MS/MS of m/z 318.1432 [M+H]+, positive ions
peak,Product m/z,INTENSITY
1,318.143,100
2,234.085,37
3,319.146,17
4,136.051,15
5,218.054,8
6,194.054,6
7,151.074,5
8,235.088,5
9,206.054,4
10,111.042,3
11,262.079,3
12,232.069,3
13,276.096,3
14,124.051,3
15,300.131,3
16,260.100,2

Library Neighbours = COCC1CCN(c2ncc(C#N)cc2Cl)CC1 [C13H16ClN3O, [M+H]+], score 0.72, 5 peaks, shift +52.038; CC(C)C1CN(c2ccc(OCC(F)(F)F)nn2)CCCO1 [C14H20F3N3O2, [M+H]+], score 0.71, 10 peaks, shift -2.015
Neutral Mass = 317.1351
Candidate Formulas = C10H24ClN3O6 (+1.8 ppm), C10H20N7O3P (-1.9 ppm), C14H18F3N3O2 (+2.6 ppm), C10H25FN3O3PS (+6.6 ppm), C17H15N7 (-9.4 ppm); 38 CHNOPSFCl formulas within 10 ppm
Formula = C14H18F3N3O2
Rdbe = 6
Name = 2-cyclopropyl-6-methyl-4-[6-(2,2,2-trifluoroethoxy)pyridazin-3-yl]morpholine
Smiles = CC1CN(c2ccc(OCC(F)(F)F)nn2)CC(C2CC2)O1
Instrument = Bruker timsTOF Pro 2
Collision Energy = stepped 20/40/60 eV
Ccs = 172.8
